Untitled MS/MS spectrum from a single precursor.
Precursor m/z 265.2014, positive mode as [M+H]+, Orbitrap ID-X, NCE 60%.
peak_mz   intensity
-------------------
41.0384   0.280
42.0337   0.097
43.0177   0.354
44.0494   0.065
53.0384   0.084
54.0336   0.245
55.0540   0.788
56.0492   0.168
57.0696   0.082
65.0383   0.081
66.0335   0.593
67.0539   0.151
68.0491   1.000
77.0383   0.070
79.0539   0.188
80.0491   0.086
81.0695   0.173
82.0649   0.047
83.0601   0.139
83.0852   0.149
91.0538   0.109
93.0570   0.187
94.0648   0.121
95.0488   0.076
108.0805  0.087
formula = C14H24N4O
smiles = CC1(Cn2cc(CNC3CCCCC3)nn2)COC1
